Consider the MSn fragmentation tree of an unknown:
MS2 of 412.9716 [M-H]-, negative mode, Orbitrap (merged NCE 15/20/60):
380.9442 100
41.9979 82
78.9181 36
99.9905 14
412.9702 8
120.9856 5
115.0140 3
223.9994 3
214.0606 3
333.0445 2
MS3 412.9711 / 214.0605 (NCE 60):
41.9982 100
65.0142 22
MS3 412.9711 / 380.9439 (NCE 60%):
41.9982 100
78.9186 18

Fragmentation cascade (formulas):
C14H11BrFN4O3S-, minus CH4O gives C13H7BrFN4O2S-
formula: C14H12BrFN4O3S
smiles: c1(F)ccc(CSc2ncc(Br)c(C(=O)NNC(=O)OC)n2)cc1
